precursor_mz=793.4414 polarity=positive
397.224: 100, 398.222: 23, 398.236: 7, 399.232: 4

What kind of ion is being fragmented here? [2M+H]+. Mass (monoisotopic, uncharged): 396.2161. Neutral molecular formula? C22H28N4O3. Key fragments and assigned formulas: 397.224 C22H29N4O3+. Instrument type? Bruker timsTOF Pro 2. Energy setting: 20 eV. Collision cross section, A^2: 272.0.
